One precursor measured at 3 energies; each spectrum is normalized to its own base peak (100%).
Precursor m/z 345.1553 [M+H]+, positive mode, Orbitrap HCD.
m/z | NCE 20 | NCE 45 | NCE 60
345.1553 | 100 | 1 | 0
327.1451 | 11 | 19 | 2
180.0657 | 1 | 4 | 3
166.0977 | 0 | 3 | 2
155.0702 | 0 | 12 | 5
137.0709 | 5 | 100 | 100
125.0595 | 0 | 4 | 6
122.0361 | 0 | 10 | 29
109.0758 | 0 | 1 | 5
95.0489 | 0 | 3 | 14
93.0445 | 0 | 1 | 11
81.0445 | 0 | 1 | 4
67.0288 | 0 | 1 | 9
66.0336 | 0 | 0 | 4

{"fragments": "327.1451 C17H19N4O3+, 122.0361 C7H6O2+, 95.0489 C6H7O+", "formula": "C17H20N4O4", "smiles": "COc1cc(NC(=O)c2cc(N3CCOCC3)ncn2)cc(OC)c1"}
